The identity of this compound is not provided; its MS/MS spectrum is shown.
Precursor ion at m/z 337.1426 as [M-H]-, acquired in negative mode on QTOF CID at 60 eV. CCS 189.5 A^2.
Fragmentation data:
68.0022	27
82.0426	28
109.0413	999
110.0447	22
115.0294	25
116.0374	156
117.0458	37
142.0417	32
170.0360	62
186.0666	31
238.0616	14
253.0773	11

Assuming [M-H]-, subtracting the adduct gives 337.1426 + 1.0073 = 338.1499 Da for the neutral.
55 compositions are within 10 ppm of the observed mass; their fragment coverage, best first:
C14H19FN6O3 -1.2 ppm, 98%
C17H18N6O2 +2.2 ppm, 98%
C16H22N2O6 +6.2 ppm, 98%
The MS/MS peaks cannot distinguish C17H18N6O2 from C16H22N2O6. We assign C17H18N6O2 (+2.2 ppm error, RDBE 12).
Key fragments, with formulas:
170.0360 C9H4N3O-, loss of C8H13N3O
142.0417 C8H4N3-, loss of C9H13N3O2
117.0458 C7H5N2-, loss of C10H12N4O2
116.0374 C7H4N2-, loss of C10H13N4O2
109.0413 C5H5N2O-, loss of C12H12N4O
Bond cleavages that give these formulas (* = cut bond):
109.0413 *c1noc(C2CC2)n1
Identified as 3-(5-cyclopropyl-1,2,4-oxadiazol-3-yl)-N-[1-(1-methyl-1H-1,2,4-triazol-5-yl)ethyl]benzamide (C17H18N6O2); SMILES: CC(NC(=O)c1cccc(-c2noc(C3CC3)n2)c1)c1ncnn1C
